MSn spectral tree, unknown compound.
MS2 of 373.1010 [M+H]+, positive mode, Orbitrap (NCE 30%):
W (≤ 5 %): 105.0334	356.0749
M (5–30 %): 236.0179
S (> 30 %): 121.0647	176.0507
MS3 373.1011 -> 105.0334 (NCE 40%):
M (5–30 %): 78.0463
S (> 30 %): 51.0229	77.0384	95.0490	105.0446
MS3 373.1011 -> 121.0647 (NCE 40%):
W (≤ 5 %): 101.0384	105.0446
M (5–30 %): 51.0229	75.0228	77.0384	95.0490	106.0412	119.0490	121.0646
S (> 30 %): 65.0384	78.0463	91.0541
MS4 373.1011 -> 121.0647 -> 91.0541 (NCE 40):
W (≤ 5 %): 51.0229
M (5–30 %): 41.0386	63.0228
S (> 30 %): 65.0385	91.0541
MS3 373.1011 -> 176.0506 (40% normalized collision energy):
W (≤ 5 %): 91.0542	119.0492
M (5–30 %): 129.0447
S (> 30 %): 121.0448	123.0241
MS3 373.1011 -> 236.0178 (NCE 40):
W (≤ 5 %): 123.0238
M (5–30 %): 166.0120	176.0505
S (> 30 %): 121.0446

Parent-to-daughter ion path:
C19H18FN2O3S+ -(C12H13FN2O2S)-> C7H5O+
C19H18FN2O3S+ -(C11H9FN2O2S)-> C8H9O+ -(CH2O)-> C7H7+
C19H18FN2O3S+ -(C8H11NO)-> C11H7FNO2S+
Question: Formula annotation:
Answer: C19H17FN2O3S
Question: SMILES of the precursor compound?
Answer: COc1cccc(CNC(=O)CSc2ncc(-c3ccc(F)cc3)o2)c1
